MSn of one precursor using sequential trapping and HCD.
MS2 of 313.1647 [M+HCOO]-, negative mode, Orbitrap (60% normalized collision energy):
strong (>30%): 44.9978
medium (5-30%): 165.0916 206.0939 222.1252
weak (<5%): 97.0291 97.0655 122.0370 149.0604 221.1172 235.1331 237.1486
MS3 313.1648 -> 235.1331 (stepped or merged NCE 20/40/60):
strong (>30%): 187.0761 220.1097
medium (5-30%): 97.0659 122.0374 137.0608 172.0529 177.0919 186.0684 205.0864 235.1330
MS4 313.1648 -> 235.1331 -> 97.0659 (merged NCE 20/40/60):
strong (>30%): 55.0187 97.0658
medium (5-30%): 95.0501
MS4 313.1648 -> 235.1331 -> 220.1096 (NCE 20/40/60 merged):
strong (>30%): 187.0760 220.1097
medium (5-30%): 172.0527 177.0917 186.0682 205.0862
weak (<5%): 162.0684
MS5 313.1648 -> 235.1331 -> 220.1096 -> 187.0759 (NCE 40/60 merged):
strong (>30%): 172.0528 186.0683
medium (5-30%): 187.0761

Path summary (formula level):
C16H25O6- -(C2H6O3)-> C14H19O3- -(C8H10O2)-> C6H9O-
C16H25O6- -(C2H6O3)-> C14H19O3- -(CH3)-> C13H16O3- -(CH5O)-> C12H11O2-
1. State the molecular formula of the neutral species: C15H24O4
2. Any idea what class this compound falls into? Organooxygen compounds / Carbonyl compounds
3. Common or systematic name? Ustusol a
4. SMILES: CC1=CC(=O)C2C(C)(C)C(O)CCC2(C)C1(O)CO
5. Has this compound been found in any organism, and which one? Aspergillus ustus
